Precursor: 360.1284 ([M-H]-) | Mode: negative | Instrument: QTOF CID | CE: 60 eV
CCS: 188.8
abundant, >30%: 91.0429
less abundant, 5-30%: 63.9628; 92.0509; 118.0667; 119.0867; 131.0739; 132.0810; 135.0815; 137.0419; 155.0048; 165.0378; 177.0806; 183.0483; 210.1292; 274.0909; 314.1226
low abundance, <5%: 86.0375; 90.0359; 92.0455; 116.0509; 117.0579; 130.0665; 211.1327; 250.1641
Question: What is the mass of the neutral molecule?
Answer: 361.1348
Question: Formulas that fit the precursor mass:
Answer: C12H29ClN3O3PS (+0.3 ppm), C19H23NO4S (+2.5 ppm), C9H24FN7O3S2 (-2.6 ppm), C14H30Cl2NO3P (+4.5 ppm), C12H23F3N3O4P (-6.0 ppm); 79 CHNOPSFCl formulas within 10 ppm
Question: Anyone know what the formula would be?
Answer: C19H23NO4S
Question: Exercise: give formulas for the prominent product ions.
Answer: 314.1226 C18H20NO2S-; 274.0909 C15H16NO2S-; 165.0378 C9H9OS-; 155.0048 C6H5NO2S-; 131.0739 C9H9N-; 119.0867 C9H11-; 92.0509 C6H6N-; 91.0429 C6H5N-
Question: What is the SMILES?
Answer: Cc1cc(C)c(S(=O)(=O)Nc2ccc(C(C)(C)C(=O)O)cc2)c(C)c1
